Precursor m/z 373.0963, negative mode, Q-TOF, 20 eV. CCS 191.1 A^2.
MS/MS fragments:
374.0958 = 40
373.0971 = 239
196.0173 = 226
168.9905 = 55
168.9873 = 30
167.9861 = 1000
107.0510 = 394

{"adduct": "[M-H]-", "formula": "C19H19ClN2O4", "fragments": "196.0173 C9H7ClNO2-; 167.9861 C7H3ClNO2-; 107.0510 C7H7O-", "smiles": "Cc1ccc(OCCNC(=O)CCn2c(=O)oc3cc(Cl)ccc32)cc1"}
